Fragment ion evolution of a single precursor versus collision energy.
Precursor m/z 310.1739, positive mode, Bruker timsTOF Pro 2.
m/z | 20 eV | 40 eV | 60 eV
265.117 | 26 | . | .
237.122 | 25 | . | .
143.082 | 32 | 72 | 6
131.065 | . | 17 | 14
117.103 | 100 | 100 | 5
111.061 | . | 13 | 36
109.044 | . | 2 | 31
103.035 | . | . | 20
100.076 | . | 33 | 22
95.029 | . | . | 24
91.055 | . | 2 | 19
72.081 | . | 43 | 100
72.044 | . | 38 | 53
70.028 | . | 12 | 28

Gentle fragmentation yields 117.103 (C5H13N2O+) as the main ion, while stronger fragmentation makes 72.081 (C4H10N+) the main ion.
1. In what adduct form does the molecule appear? [M+H]+
2. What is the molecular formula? C13H22F3N3O2
3. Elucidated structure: CC(NC(=O)NC(C1CCCC1)C(F)(F)F)C(=O)N(C)C
